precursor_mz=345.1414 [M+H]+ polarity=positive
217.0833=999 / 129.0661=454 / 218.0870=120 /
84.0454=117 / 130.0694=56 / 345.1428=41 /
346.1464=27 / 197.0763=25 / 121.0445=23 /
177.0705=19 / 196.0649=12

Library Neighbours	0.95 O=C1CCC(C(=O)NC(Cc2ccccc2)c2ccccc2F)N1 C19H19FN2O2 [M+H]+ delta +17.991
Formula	C19H18F2N2O2
Fragments	217.0833 C14H11F2+, 129.0661 C5H9N2O2+, 84.0454 C4H6NO+
Rdbe	11
Smiles	O=C1CCC(C(=O)NC(Cc2cccc(F)c2)c2cccc(F)c2)N1
Instrument	Bruker timsTOF Pro 2
Collision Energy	20 eV
Ccs	181.9
